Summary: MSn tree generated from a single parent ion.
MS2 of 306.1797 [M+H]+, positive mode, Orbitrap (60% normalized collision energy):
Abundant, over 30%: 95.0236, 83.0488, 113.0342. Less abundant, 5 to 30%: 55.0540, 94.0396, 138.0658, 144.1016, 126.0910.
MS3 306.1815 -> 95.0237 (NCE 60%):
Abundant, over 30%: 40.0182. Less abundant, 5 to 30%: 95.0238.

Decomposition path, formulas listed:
C16H24N3O3+ -(C12H21NO2)-> C4H3N2O+
1. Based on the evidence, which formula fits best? C16H23N3O3
2. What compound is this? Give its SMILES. O=C(c1ccnn1C1CCCC1)N1CCOCC12CCOC2
